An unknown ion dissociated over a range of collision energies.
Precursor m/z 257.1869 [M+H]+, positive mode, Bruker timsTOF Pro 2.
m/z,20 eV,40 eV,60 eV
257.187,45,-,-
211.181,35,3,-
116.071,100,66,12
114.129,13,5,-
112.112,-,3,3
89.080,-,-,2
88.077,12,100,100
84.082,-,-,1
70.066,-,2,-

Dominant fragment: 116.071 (C5H10NO2+) at low energy, 88.077 (C4H10NO+) at high energy.
FRAGMENTS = 211.181 C12H23N2O+; 116.071 C5H10NO2+; 114.129 C7H16N+; 88.077 C4H10NO+
FORMULA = C13H24N2O3
SMILES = CCC1CCCCN1C(=O)CN(C)C(C)C(=O)O
